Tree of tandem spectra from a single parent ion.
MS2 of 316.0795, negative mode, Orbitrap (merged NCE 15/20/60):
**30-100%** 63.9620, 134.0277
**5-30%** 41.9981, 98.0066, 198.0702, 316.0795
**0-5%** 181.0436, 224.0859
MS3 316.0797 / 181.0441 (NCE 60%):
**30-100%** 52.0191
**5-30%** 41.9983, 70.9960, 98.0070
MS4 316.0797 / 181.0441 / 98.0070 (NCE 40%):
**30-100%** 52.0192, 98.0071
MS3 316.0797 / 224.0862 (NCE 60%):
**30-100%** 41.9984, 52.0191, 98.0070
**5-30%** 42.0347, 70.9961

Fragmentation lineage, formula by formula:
C12H18N3O3S2-, minus C4H9NO2S gives C8H9N2OS-, minus C4H5NO gives C4H4NS-
C12H18N3O3S2-, minus C2H4O2S gives C10H14N3OS-
What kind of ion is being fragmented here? [M-H]-. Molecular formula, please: C12H19N3O3S2. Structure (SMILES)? CCC(NC(=O)N1CCS(=O)(=O)CC1)c1nc(C)cs1. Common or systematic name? N-[1-(4-methyl-1,3-thiazol-2-yl)propyl]-1,1-dioxo-1lambda6-thiomorpholine-4-carboxamide.
